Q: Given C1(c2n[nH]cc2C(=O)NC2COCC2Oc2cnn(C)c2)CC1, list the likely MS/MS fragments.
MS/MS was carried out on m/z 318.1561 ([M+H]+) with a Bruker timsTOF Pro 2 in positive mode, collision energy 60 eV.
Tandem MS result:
80.050 100
81.046 3
90.035 3
92.037 4
99.056 4
107.061 49
108.045 8
135.056 29
Collision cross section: 168.3
